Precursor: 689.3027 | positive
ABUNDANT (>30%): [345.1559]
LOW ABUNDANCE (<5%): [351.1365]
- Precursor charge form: [2M+H]+
- Write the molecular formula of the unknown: C17H20N4O4
- MS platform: Bruker timsTOF Pro 2
- Which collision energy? 20 eV
- CCS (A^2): 258.5
